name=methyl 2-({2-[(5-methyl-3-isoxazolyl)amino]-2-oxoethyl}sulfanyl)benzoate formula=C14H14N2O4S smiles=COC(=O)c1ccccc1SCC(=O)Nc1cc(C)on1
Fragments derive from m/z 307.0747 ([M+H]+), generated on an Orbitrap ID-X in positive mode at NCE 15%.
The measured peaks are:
peakList = [
    (99.0551, 100, "C4H7N2O+"),
    (111.0551, 7, "C5H7N2O+"),
    (125.0344, 3, "C5H5N2O2+"),
    (148.0215, 7, "C8H6NS+"),
    (167.0161, 13, "C8H7O2S+"),
    (181.0318, 31, "C9H9O2S+"),
    (209.0267, 3, "C10H9O3S+"),
    (231.0588, 41, "C12H11N2OS+"),
    (233.0381, 34, "C11H9N2O2S+"),
    (247.0535, 7, "C12H11N2O2S+"),
    (257.0378, 5, "C13H9N2O2S+"),
    (275.0487, 23, "C13H11N2O3S+"),
    (307.0750, 9, "C14H15N2O4S+")
]
